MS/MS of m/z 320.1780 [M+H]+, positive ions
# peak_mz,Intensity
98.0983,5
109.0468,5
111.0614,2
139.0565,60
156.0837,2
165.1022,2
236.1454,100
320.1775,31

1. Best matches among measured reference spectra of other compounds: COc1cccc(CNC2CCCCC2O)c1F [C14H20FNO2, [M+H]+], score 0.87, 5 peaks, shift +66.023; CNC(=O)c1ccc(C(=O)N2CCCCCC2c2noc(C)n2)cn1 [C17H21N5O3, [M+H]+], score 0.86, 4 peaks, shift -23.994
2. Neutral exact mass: 319.1696
3. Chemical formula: C17H22FN3O2
4. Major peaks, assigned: 236.1454 C14H19FNO+, 139.0565 C8H8FO+, 109.0468 C7H6F+, 98.0983 C6H12N+
5. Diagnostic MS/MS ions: 109.0468 = fluorobenzyl
6. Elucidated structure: COc1ccc(F)cc1CNC1(c2noc(C)n2)CCCCC1
7. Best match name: N-[(5-fluoro-2-methoxyphenyl)methyl]-1-(5-methyl-1,2,4-oxadiazol-3-yl)cyclohexan-1-amine
8. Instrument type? Bruker timsTOF Pro 2
9. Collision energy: 20 eV
10. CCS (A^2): 172.8
